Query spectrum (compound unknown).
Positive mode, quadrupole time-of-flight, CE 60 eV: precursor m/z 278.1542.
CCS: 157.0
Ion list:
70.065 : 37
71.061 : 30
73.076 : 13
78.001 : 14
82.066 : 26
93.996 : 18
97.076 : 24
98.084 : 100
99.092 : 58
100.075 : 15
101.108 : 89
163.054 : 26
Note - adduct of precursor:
[M+H]+
Formula:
C11H23N3O3S
Structure, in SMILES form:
CC(=O)N1CCCN(S(=O)(=O)N(C)C(C)C)CC1
Can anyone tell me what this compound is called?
4-acetyl-N-methyl-N-(propan-2-yl)-1,4-diazepane-1-sulfonamide
